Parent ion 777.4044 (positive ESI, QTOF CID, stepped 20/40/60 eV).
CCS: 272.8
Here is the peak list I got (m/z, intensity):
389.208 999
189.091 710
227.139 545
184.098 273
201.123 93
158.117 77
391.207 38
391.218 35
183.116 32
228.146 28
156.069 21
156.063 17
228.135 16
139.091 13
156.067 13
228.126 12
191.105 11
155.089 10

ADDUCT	[2M+H]+
NEUTRAL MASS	388.1998
PRECURSOR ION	C42H57N4O10+
FRAGMENTS	389.208 C21H29N2O5+, 227.139 C11H19N2O3+, 201.123 C9H17N2O3+, 189.091 C12H13O2+, 184.098 C9H14NO3+
FORMULA	C21H28N2O5
RDBE	9
GROUPS	urea; benzene ring; morpholine; furan
SMILES	CCOc1cccc2cc(C(C)NC(=O)N3CCOC4(CCOCC4)C3)oc12
